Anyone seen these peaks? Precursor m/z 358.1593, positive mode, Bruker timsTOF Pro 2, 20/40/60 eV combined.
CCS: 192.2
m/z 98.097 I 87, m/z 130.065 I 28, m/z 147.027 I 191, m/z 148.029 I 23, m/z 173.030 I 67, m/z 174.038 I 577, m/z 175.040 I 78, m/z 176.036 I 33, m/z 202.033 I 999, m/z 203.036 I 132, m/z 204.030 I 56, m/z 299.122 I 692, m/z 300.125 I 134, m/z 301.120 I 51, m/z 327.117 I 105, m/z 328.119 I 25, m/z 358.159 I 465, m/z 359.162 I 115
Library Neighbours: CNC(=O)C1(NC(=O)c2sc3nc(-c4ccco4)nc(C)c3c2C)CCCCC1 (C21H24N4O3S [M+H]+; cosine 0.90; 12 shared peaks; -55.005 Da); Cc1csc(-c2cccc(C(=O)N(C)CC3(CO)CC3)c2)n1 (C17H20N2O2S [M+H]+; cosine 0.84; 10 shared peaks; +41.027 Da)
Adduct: [M+H]+
Neutral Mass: 357.1511
Candidate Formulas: C15H26ClF2NO4 (+0.5 ppm), C19H23N3O2S (+2.6 ppm), C13H28NO8P (-9.0 ppm); 65 CHNOPSFCl formulas within 10 ppm
Formula: C19H23N3O2S
Precursor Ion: C19H24N3O2S+
Fragments: 299.122 C17H19N2OS+, 202.033 C11H8NOS+, 174.038 C10H8NS+
Smiles: CNC(=O)C1(NC(=O)c2ccc(-c3cccs3)nc2C)CCCCC1
